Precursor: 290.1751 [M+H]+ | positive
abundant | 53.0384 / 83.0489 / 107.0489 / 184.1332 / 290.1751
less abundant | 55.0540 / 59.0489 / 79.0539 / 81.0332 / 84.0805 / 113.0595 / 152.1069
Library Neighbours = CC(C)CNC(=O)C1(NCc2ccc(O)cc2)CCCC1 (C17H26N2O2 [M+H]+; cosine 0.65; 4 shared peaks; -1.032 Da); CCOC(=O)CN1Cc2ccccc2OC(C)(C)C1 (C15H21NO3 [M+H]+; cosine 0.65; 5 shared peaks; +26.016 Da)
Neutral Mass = 289.1678
Candidate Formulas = C17H23NO3 (+0.1 ppm), C15H25F2NS (+0.9 ppm), C7H21F2N7O3 (+1.5 ppm), C11H24N5O2P (+3.7 ppm), C14H24FNO4 (-3.8 ppm); 8 CHNOPSFCl formulas within 5 ppm
Formula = C17H23NO3
Fragments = 184.1332 C10H18NO2+; 107.0489 C7H7O+; 83.0489 C5H7O+; 55.0540 C4H7+; 53.0384 C4H5+
Groups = ester; methoxy; tertiary amine; benzene ring
Smiles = COC(=O)C1(CN2Cc3ccccc3OC(C)(C)C2)CC1
Instrument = Orbitrap ID-X
Collision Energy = merged NCE 20/30/60
